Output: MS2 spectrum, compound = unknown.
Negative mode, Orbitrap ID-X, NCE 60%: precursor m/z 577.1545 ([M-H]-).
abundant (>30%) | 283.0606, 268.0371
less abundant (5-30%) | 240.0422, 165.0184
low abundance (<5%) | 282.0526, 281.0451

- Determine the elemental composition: C27H30O14
- Biosynthetic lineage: Shikimates and Phenylpropanoids; Flavonoids; Flavones
- Compound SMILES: COc1cc(OC2OC(COC3OCC(O)C(O)C3O)C(O)C(O)C2O)c2c(=O)cc(-c3ccc(O)cc3)oc2c1
- Known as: Yuankanin
- Which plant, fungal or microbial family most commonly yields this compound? Thymelaeaceae
